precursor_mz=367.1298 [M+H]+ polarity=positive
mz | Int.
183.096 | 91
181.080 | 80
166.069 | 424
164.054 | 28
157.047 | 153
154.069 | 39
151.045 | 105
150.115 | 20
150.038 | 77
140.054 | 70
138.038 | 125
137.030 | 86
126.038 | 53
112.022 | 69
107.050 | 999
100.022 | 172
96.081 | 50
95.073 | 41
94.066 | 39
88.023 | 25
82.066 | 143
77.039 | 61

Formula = C18H20F2N2O2S
Fragments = 157.047 C8H7F2O+; 138.038 C7H8NS+; 82.066 C5H8N+
Smiles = N1(C(=O)Cc2ccc(OC(F)F)cc2)CCC(c2ncc(C)s2)CC1
Instrument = Bruker timsTOF Pro 2
Collision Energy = 60 eV
Ccs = 173.1
